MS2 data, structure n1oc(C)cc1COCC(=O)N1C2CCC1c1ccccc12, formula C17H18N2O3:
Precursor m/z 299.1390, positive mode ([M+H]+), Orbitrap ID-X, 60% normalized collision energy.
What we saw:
114.0547   100 = C5H8NO2+
129.0695   66 = C10H9+
43.0177   25 = C2H3O+
128.0617   20 = C10H8+
126.0546   6 = C6H8NO2+
145.0645   4
41.0385   2 = C3H5+
155.0601   2
